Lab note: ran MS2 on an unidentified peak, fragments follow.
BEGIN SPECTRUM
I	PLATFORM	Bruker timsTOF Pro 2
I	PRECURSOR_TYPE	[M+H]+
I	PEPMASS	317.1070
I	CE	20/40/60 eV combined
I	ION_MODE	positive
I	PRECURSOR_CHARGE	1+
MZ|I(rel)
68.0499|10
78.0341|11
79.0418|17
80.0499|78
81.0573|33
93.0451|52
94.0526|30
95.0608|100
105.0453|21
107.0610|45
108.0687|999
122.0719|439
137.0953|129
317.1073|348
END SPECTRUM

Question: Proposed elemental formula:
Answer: C15H16N4O2S
Question: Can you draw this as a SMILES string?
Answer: Cc1cc(C#N)ccc1S(=O)(=O)Nc1cnccc1N(C)C
